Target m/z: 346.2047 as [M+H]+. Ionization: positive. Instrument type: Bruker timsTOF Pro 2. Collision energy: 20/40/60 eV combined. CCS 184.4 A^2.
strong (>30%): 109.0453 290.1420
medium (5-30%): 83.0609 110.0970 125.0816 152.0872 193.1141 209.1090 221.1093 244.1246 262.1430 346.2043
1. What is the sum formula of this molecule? C18H24FN5O
2. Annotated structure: CC(C)(C)n1cc(CN2CCN(Cc3cccc(F)c3)C(=O)C2)nn1
